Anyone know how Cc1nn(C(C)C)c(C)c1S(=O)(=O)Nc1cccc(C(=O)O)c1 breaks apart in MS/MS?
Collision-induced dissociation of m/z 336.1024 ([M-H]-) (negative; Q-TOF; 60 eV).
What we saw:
[91.0427,22]
[92.0510,6]
[94.0542,37]
[95.0619,100]
[121.0768,10]
[137.1087,95]
[158.0144,8]
[174.0335,3]
Collision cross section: 177.8
